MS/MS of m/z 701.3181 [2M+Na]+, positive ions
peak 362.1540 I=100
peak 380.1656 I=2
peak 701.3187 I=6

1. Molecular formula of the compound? C18H23F2NO3
2. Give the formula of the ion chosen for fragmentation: C36H46F4N2NaO6+
3. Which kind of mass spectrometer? Bruker timsTOF Pro 2
4. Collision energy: 20/40/60 eV combined
5. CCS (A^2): 270.7
